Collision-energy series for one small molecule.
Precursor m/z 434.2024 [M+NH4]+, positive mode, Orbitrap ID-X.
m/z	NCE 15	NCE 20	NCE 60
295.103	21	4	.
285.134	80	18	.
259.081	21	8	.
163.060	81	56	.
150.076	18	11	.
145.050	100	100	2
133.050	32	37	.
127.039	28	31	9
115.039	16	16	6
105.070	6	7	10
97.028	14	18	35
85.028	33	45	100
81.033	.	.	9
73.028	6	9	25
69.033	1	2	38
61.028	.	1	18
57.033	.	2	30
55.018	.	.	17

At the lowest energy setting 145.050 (C6H9O4+) is the base peak; at the highest, 85.028 (C4H5O2+) is.
Determine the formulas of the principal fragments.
295.103 C11H19O9+, 285.134 C14H21O6+, 259.081 C11H15O7+, 163.060 C6H11O5+, 145.050 C6H9O4+, 133.050 C5H9O4+, 127.039 C6H7O3+, 115.039 C5H7O3+
Predicted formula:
C19H28O10
Any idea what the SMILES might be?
C1(COC2OCC(O)C(O)C2O)OC(OCCc2ccccc2)C(O)C(O)C1O
What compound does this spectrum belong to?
2-Phenylethyl beta-primeveroside
